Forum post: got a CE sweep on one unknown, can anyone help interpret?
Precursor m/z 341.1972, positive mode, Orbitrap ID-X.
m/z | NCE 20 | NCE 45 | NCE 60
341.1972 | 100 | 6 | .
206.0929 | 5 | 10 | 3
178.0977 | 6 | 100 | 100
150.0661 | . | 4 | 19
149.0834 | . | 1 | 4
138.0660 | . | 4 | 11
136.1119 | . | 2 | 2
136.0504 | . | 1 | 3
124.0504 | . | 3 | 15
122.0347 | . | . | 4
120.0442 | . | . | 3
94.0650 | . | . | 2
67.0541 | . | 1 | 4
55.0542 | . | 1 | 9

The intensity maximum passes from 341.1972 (C19H25N4O2+) at low energy to 178.0977 (C9H12N3O+) at high energy.
1. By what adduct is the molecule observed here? [M+H]+
2. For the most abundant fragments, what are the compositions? 178.0977 C9H12N3O+; 150.0661 C7H8N3O+; 138.0660 C6H8N3O+; 124.0504 C5H6N3O+
3. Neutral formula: C19H24N4O2
4. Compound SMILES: CC(C)c1cccc(NC(=O)C2CCCN(c3cn[nH]c(=O)c3)C2)c1
5. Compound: 1-(6-OXO-1,6-DIHYDROPYRIDAZIN-4-YL)-N-[3-(PROPAN-2-YL)PHENYL]PIPERIDINE-3-CARBOXAMIDE
